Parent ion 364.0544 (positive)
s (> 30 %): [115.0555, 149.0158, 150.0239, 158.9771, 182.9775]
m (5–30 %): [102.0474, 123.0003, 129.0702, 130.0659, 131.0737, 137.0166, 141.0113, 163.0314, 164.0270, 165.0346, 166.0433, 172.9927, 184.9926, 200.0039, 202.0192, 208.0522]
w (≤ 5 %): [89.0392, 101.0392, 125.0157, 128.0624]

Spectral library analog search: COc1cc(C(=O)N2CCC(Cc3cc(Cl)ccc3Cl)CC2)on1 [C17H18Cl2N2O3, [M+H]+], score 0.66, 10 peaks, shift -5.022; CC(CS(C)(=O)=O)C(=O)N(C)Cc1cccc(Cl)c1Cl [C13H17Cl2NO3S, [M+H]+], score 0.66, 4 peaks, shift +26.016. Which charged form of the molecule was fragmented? [M+H]+. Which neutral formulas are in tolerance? C16H8F3N3O4 (+1.2 ppm), C15H19Cl2NO3S (+2.4 ppm), C11H9N9O4S (-7.4 ppm); 142 CHNOPSFCl formulas within 10 ppm. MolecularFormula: C15H19Cl2NO3S. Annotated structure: CC(C)(C)S(=O)(=O)CC(=O)NC1CC1c1ccc(Cl)cc1Cl. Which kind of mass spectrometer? Bruker timsTOF Pro 2. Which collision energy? 60 eV. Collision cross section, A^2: 190.3.
